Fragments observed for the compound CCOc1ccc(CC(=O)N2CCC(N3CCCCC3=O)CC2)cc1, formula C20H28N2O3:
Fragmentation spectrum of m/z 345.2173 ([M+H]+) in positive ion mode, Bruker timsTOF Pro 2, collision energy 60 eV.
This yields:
138.0917 (3), 135.0812 (4), 107.0496 (100), 100.0761 (8), 84.0811 (9), 77.0394 (9)
Ion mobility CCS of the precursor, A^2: 188.7
